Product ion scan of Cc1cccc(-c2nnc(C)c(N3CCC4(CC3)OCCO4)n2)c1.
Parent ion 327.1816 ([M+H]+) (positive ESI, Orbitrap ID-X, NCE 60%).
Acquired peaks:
213.114:100[C12H13N4+] 327.182:28[C18H23N4O2+] 118.065:19 87.044:14[C4H7O2+] 156.081:9 283.156:9[C16H19N4O+] 159.092:9 99.044:7[C5H7O2+] 125.071:6 169.076:6[C11H9N2+] 132.081:4 83.049:3[C5H7O+]
